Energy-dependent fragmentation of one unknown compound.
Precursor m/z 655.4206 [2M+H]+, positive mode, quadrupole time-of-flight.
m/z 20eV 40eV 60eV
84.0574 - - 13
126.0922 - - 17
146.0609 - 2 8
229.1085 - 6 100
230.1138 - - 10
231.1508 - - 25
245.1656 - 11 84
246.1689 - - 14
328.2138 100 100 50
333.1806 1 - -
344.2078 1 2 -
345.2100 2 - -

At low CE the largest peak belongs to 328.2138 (C18H26N5O+); by high CE, 229.1085 (C12H13N4O+) is largest.
- Formula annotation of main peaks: 328.2138 C18H26N5O+, 245.1656 C15H21N2O+, 231.1508 C14H19N2O+, 229.1085 C12H13N4O+, 126.0922 C7H12NO+, 84.0574 C3H6N3+
- Chemical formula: C18H25N5O
- Name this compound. 2-methyl-N-[(1-methyl-1H-1,2,4-triazol-5-yl)methyl]-4-(3-methylpiperidine-1-carbonyl)aniline
- Can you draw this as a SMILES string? Cc1cc(C(=O)N2CCCC(C)C2)ccc1NCc1ncnn1C
